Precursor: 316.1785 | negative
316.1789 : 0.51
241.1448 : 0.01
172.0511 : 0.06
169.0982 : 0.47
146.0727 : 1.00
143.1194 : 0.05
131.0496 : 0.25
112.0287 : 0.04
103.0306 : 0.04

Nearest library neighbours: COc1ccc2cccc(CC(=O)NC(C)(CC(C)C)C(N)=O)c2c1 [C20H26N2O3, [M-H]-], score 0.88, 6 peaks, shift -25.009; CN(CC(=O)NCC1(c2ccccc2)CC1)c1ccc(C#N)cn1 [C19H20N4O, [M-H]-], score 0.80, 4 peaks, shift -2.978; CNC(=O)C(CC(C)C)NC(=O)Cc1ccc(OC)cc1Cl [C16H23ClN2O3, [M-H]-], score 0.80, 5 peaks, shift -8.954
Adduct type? [M-H]-
What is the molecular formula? C16H23N5O2
Assign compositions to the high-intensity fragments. 172.0511 C9H6N3O-; 169.0982 C8H13N2O2-; 146.0727 C8H8N3-
Rings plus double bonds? 8
SMILES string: CNC(=O)C(CC(C)C)NC(=O)CN(C)c1ccc(C#N)cn1
Instrument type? Bruker timsTOF Pro 2
CE: 20 eV
Collision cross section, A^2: 178.8
